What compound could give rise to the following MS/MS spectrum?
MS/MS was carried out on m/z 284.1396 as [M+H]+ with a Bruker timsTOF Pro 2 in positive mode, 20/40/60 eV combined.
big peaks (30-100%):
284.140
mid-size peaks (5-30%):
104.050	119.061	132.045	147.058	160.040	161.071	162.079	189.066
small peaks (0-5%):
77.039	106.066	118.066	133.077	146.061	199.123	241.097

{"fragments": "189.066 C10H9N2O2+, 162.079 C9H10N2O+, 161.071 C9H9N2O+, 160.040 C9H6NO2+, 133.077 C8H9N2+, 132.045 C8H6NO+, 119.061 C7H7N2+, 104.050 C7H6N+", "formula": "C16H17N3O2", "rdbe": "10", "smiles": "O=C(Nc1cccc2c1CN(C)C2=O)C1(C#N)CCCC1", "name": "1-cyano-N-(2-methyl-1-oxo-2,3-dihydro-1H-isoindol-4-yl)cyclopentane-1-carboxamide"}
